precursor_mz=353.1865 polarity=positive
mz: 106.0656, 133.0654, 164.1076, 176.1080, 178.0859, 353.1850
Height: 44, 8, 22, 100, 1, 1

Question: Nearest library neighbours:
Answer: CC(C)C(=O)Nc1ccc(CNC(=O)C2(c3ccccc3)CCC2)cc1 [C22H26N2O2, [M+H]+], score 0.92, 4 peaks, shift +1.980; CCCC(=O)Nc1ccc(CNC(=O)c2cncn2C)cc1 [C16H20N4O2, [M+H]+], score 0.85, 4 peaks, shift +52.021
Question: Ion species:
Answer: [M+H]+
Question: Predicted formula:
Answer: C21H24N2O3
Question: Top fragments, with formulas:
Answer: 176.1080 C11H14NO+; 164.1076 C10H14NO+; 106.0656 C7H8N+
Question: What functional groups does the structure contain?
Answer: amide; benzene ring
Question: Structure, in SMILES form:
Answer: CC(C)C(=O)Nc1ccc(CNC(=O)C2OCCc3ccccc32)cc1
Question: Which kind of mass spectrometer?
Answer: Bruker timsTOF Pro 2
Question: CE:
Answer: 20 eV
Question: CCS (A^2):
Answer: 192.1
